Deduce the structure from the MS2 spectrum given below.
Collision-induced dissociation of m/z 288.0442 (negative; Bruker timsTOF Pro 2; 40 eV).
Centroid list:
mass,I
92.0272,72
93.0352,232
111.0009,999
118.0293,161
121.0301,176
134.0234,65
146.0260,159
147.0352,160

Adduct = [M-H]-
Formula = C15H12ClNO3
Smiles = O=C(NCc1ccc2c(c1)OCO2)c1ccc(Cl)cc1
Name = N-[(1,3-dioxaindan-5-yl)methyl]-4-chlorobenzamide
